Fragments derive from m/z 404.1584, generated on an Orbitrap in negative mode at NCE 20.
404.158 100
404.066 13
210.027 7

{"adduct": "[M-H]-", "candidate_formulas": "C15H24FN5O7 (-0.7 ppm), C18H29ClFN3O2S (+0.9 ppm), C21H22F3N3O2 (-1.8 ppm), C23H26ClF2NO (-3.5 ppm); 62 CHNOPSFCl formulas within 5 ppm", "formula": "C21H22F3N3O2", "smiles": "O=C(CNC(=O)c1cccc(C(F)(F)F)c1)NC1CCN(Cc2ccccc2)C1"}
